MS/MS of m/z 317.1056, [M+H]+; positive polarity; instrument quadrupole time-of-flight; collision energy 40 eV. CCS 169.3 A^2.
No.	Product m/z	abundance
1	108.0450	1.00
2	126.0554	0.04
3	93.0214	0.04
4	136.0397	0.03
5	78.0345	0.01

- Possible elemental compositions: C17H17ClN2O2 (+1.5 ppm), C13H10F2N8 (-4.2 ppm), C18H12N4O2 (+7.3 ppm), C20H13FN2O (-9.1 ppm), C10H16N6O4S (+9.3 ppm); 61 CHNOPSFCl formulas within 10 ppm
- Neutral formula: C17H17ClN2O2
- Parent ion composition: C17H18ClN2O2+
- Please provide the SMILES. COc1ccnc(C(=O)N2CCCCc3cc(Cl)ccc32)c1
